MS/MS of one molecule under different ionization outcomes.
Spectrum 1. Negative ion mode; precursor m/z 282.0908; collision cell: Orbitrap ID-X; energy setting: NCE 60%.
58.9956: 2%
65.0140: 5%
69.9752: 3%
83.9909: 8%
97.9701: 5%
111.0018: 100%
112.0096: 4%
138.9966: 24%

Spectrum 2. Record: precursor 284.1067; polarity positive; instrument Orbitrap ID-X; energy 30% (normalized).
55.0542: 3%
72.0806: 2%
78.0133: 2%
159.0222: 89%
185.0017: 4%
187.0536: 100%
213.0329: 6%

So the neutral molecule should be 283.0981 from 282.0908 as [M-H]-, 283.0994 from 284.1067 as [M+H]+.
Formula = C12H17N3O3S
Fragments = from the [M-H]- precursor, 138.9966 C5H3N2OS-; 112.0096 C4H4N2S-; 111.0018 C4H3N2S-; 65.0140 C3HN2-
Smiles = CCOC(=O)c1sc(NC(=O)NCC2CC2)nc1C
